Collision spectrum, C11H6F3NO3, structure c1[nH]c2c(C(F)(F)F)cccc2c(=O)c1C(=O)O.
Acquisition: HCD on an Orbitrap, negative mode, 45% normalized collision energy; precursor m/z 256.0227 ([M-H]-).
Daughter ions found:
| m/z | rel. int. |
|---|---|
| 212.0317 | 100 |
| 192.0258 | 18 |
| 172.0197 | 6 |
| 256.0218 | 2 |
